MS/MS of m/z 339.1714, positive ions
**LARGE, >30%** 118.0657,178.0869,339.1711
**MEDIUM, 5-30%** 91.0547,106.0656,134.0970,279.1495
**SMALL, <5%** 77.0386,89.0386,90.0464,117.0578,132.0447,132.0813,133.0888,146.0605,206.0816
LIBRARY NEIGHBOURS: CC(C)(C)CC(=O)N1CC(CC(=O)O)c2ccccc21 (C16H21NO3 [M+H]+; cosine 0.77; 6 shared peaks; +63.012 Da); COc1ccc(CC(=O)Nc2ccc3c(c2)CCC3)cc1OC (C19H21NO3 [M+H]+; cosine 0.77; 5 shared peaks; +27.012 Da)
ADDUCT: [M+H]+
NEUTRAL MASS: 338.1630
FORMULA: C20H22N2O3
PRECURSOR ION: C20H23N2O3+
FRAGMENTS: 178.0869 C10H12NO2+, 134.0970 C9H12N+, 118.0657 C8H8N+
SMILES: COC(=O)CNc1ccc(CC(=O)N2CCCc3ccccc32)cc1
INSTRUMENT: Bruker timsTOF Pro 2
COLLISION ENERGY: stepped 20/40/60 eV
CCS: 188.1
